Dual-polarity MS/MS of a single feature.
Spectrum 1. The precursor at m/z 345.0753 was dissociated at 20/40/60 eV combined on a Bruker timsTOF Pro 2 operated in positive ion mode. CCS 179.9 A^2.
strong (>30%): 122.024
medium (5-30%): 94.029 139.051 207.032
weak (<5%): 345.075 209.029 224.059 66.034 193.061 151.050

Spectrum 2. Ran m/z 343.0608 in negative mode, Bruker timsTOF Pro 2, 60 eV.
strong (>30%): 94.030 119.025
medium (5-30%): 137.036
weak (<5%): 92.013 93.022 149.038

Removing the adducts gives 344.0680 from 345.0753 as [M+H]+, 344.0681 from 343.0608 as [M-H]-.
1. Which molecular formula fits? C16H13ClN4O3
2. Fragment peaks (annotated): from the [M-H]- precursor, 137.036 C6H5N2O2-, 119.025 C6H3N2O-, 94.030 C5H4NO-
3. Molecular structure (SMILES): O=C(NCCc1nc(-c2cccc(Cl)c2)no1)c1ccc(O)nc1
